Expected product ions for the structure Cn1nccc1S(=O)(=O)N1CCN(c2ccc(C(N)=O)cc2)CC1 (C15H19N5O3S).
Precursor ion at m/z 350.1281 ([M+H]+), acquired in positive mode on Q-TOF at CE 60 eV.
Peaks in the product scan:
strong (>30%): 163.0867 [C9H11N2O+]
medium (5-30%): 120.0807 [C8H10N+] 132.0437 [C8H6NO+]
weak (<5%): 77.0384 [C6H5+] 91.0543 118.0654 [C8H8N+] 148.0632 160.1002 [C10H12N2+]
Ion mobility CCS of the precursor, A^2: 183.1
